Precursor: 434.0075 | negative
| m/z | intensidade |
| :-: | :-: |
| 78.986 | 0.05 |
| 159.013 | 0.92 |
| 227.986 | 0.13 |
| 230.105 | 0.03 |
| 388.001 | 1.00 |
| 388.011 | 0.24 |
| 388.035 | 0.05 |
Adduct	[M+HCOO]-
Formula	C15H17BrFNO3S
Fragments	388.001 C15H16BrFNO3S-, 159.013 C6H7O3S-, 78.986 CH3O2S-
Smiles	O=C(CC1CCS(=O)(=O)C1)N1CCCc2c(F)cc(Br)cc21
Instrument	Bruker timsTOF Pro 2
Collision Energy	20 eV
Ccs	190.4
